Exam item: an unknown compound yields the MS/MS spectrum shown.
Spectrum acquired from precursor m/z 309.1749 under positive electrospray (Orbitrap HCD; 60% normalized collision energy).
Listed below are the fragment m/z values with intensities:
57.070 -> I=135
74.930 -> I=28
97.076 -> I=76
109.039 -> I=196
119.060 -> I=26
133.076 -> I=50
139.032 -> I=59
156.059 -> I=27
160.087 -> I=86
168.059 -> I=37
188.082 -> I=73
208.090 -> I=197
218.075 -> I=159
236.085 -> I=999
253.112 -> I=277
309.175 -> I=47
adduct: [M+H]+
formula: C15H24N4OS
smiles: CSc1nc(C)cc(N2CCC(C(=O)NC(C)(C)C)C2)n1
name: N-tert-butyl-1-[6-methyl-2-(methylsulfanyl)pyrimidin-4-yl]pyrrolidine-3-carboxamide
